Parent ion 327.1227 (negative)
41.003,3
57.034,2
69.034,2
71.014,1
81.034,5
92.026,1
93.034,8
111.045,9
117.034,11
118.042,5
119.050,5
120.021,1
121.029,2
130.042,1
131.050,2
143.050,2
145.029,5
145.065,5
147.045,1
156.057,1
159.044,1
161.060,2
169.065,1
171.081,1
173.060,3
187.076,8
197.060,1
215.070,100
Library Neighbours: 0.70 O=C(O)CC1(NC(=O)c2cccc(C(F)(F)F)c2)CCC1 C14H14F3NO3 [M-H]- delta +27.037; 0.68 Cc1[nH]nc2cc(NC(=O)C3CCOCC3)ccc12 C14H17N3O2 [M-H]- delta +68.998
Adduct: [M-H]-
Candidate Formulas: C14H29ClO2S2 (+0.7 ppm), C19H20O5 (-3.3 ppm), C17H19F3O3 (+4.1 ppm), C10H22F2N6S2 (-4.8 ppm); 28 CHNOPSFCl formulas within 5 ppm
Formula: C19H20O5
Fragments: 215.070 C13H11O3-, 187.076 C12H11O2-, 117.034 C8H5O-, 111.045 C6H7O2-, 93.034 C6H5O-
Rdbe: 10
Smiles: O=C1CCCC(O)=C1C(C1=C(O)CCCC1=O)c1ccc(O)cc1
Instrument: Orbitrap ID-X, MSn scans merged into one pseudo-MS2
Collision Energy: NCE 15/20/40/60 merged
